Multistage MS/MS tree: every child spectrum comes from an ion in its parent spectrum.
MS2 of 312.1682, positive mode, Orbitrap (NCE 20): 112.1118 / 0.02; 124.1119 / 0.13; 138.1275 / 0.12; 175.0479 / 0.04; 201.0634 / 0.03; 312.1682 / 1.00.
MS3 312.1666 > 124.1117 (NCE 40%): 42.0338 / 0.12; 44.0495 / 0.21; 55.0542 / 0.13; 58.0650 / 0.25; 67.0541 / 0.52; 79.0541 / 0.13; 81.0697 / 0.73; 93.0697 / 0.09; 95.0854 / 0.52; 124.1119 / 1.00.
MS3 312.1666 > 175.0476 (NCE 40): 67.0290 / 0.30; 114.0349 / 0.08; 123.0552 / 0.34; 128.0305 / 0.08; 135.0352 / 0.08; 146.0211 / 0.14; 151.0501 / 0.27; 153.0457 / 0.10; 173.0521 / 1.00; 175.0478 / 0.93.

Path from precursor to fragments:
C16H21F3N3+ -(C8H7F3N2)-> C8H14N+
C16H21F3N3+ -(C9H15N)-> C7H6F3N2+
ADDUCT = [M+H]+
FORMULA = C16H20F3N3
SMILES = FC(F)(F)c1cc(N2CC(N3CC4CCCC4C3)C2)ccn1
